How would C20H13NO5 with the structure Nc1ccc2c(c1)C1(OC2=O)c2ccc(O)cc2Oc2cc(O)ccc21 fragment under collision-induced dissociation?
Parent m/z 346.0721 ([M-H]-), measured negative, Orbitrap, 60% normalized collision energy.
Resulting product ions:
m/z=41.0029; rel_int=50; ann=C2HO- / m/z=230.0966; rel_int=20 / m/z=232.0760; rel_int=79 / m/z=233.0598; rel_int=23 / m/z=256.0759; rel_int=29; ann=C18H10NO- / m/z=257.0841; rel_int=27; ann=C18H11NO- / m/z=258.0912; rel_int=90; ann=C18H12NO- / m/z=260.0705; rel_int=588 /
m/z=273.0788; rel_int=27; ann=C18H11NO2- / m/z=274.0864; rel_int=28; ann=C18H12NO2- / m/z=285.0547; rel_int=35; ann=C19H9O3- / m/z=300.0654; rel_int=999; ann=C19H10NO3- / m/z=301.0733; rel_int=75; ann=C19H11NO3- / m/z=302.0811; rel_int=48; ann=C19H12NO3-
